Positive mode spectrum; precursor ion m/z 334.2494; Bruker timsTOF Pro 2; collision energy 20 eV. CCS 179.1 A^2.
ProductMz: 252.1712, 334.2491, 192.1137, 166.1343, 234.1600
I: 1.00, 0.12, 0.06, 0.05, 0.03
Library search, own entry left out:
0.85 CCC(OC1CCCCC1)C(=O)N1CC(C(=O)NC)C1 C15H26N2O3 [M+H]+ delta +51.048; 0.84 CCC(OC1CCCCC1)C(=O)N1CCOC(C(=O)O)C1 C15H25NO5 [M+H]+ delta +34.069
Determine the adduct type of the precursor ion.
[M+H]+
exact_mass_neutral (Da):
333.2416
What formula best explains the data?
C19H31N3O2
Can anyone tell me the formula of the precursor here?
C19H32N3O2+
Translate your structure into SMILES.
CCC(OC1CCCCC1)C(=O)N1CCC(Cc2cnn(C)c2)C1
Compound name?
2-(cyclohexyloxy)-1-{3-[(1-methyl-1H-pyrazol-4-yl)methyl]pyrrolidin-1-yl}butan-1-one
